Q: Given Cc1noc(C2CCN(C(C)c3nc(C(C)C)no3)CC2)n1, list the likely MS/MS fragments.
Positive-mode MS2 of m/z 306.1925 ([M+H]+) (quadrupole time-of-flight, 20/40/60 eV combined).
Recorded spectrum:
194.129 100
138.092 18
110.097 18
81.070 4
120.081 3
83.024 3
82.065 2
79.054 2
CCS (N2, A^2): 177.7
